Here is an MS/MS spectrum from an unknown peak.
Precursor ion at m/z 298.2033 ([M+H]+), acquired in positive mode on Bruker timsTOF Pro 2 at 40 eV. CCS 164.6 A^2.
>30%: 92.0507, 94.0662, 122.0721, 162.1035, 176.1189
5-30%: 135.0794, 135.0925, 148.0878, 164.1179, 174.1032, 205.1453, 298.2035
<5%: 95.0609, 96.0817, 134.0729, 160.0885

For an [M+H]+ ion, the uncharged species has mass 298.2033 - 1.0073 = 297.1960 Da.
Searched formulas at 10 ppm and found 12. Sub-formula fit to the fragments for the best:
C14H24FN5O -1.6 ppm, 94%
C17H23N5 +2.3 ppm, 100%
C16H27NO4 +6.8 ppm, 84%
C14H27N5S -9.1 ppm, 94%
We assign C17H23N5, which fits the MS/MS peaks best (+2.3 ppm; RDBE = 9).
My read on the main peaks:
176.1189 C10H14N3+, loss of C7H10N2
174.1032 C10H12N3+, loss of C7H12N2
162.1035 C9H12N3+, loss of C8H12N2
135.0925 C8H11N2+, loss of C9H13N3
122.0721 C6H8N3+, loss of C11H16N2
94.0662 C6H8N+, loss of C11H16N4
92.0507 C6H6N+, loss of C11H18N4
Hit: methyl({[1-(6-methylpyrimidin-4-yl)pyrrolidin-3-yl]methyl})[(pyridin-3-yl)methyl]amine, C17H23N5, Cc1cc(N2CCC(CN(C)Cc3cccnc3)C2)ncn1
Caveat: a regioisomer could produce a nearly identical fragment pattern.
